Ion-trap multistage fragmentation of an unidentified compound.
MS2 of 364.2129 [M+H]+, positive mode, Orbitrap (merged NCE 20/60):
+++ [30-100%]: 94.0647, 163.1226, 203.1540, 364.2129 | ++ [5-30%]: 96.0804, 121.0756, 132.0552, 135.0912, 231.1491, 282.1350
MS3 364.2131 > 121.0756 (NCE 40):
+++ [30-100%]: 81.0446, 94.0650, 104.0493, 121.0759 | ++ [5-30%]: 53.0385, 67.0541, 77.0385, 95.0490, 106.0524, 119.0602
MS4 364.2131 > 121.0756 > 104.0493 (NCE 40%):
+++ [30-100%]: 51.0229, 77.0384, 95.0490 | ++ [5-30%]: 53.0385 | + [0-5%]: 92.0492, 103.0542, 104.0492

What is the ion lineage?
C21H26N5O+ -(C14H17N3O)-> C7H9N2+ -(H3N)-> C7H6N+
Which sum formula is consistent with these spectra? C21H25N5O. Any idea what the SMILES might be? O=C(Nc1ccc2[nH]ncc2c1)C1CCn2c(cnc2C2CCCCC2)C1.
